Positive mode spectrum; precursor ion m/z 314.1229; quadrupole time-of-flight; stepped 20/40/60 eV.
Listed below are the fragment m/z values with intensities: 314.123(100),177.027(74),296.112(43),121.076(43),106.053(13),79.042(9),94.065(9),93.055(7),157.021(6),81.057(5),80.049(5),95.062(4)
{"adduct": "[M+H]+", "neutral_losses": "H2O (water) to 296.112", "formula": "C13H14F3N5O", "smiles": "CN(C)c1ccc(NC(=O)c2cnn(CC(F)(F)F)c2)nc1", "name": "N-[5-(dimethylamino)pyridin-2-yl]-1-(2,2,2-trifluoroethyl)-1H-pyrazole-4-carboxamide"}
